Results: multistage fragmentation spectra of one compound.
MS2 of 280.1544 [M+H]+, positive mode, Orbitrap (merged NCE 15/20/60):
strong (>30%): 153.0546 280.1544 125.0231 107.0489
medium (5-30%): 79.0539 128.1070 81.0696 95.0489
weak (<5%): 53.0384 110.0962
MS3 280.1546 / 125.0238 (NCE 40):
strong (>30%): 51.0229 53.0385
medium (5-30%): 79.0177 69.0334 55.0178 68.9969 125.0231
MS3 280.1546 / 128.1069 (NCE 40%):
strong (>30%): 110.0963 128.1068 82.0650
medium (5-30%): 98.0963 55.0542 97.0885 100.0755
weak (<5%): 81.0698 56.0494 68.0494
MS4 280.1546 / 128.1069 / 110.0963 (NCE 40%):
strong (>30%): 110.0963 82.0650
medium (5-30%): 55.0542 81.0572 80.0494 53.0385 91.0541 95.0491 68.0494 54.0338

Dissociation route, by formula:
C15H22NO4+, minus C9H17NO gives C6H5O3+
C15H22NO4+, minus C8H8O3 gives C7H14NO+, minus H2O gives C7H12N+
{"formula": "C15H21NO4", "smiles": "CCc1oc(C(=O)O)cc1CN1CCCC2OCCC21", "name": "rac-4-{[(3aR,7aR)-octahydrofuro[3,2-b]pyridin-4-yl]methyl}-5-ethylfuran-2-carboxylic acid"}
